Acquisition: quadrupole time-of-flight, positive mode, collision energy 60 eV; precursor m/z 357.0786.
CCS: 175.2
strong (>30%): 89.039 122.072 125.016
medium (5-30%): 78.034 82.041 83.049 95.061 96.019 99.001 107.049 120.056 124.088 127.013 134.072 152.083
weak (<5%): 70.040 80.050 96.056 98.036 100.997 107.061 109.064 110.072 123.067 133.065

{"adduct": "[M+H]+", "formula": "C14H17ClN4O3S", "smiles": "Cc1cccc(Cl)c1S(=O)(=O)NCC1CCOC1c1ncn[nH]1"}
